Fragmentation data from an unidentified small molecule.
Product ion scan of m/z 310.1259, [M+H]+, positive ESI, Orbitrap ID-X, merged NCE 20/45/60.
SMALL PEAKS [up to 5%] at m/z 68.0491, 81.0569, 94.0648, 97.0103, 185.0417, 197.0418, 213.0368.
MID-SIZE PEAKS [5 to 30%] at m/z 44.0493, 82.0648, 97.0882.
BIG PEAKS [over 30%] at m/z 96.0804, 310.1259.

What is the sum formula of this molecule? C19H19NOS
What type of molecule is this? Cycloheptathiophenes
Candidate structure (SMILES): CN1CCC(=C2c3ccccc3CC(=O)c3sccc32)CC1
Can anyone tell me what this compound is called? ketotifen
